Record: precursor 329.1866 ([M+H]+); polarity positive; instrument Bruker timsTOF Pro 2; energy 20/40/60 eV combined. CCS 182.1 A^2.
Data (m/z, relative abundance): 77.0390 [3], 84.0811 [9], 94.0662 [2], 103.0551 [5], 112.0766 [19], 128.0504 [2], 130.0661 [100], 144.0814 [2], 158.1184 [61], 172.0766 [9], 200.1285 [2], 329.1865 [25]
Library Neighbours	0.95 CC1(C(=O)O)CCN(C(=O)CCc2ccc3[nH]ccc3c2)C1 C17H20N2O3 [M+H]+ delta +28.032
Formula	C19H24N2O3
Precursor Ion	C19H25N2O3+
Fragments	172.0766 C11H10NO+; 158.1184 C8H16NO2+; 130.0661 C9H8N+; 112.0766 C6H10NO+; 84.0811 C5H10N+
Rdbe	9
Smiles	C1CC(C(=O)OCC)CCN1C(=O)CCc1c[nH]c2ccccc12
